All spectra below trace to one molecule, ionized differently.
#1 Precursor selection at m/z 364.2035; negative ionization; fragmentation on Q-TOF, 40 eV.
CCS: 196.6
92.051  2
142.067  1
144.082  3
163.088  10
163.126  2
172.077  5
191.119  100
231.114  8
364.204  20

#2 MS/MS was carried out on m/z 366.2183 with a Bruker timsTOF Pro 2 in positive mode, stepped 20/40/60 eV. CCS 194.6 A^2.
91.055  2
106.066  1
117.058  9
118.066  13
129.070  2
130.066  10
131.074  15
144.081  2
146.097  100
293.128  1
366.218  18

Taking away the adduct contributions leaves 365.2108 from 364.2035 as [M-H]-; 365.2110 from 366.2183 as [M+H]+.
- What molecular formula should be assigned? C22H27N3O2
- For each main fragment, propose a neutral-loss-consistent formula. from the [M-H]- precursor, 231.114 C13H15N2O2-, 191.119 C11H15N2O-, 172.077 C11H10NO-, 163.088 C9H11N2O-
- Record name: N,N-diethyl-3-[2-(2-methyl-2,3-dihydro-1H-indol-1-yl)acetamido]benzamide
- SMILES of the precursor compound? O=C(CN1c2ccccc2CC1C)Nc1cccc(C(=O)N(CC)CC)c1
